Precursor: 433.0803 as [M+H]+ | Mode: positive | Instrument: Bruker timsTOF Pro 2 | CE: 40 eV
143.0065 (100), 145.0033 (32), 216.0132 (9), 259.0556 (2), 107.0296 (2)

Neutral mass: 432.0722
Predicted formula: C18H19ClF2N2O4S
Determine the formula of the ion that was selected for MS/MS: C18H20ClF2N2O4S+
What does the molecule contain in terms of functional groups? amide, methoxy, sulfonamide, benzene ring, aryl fluoride, aryl chloride
Structure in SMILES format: CNS(=O)(=O)c1cc(C(=O)N(CCOC)Cc2ccc(F)cc2Cl)ccc1F
Chemical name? N-[(2-chloro-4-fluorophenyl)methyl]-4-fluoro-N-(2-methoxyethyl)-3-(methylsulfamoyl)benzamide
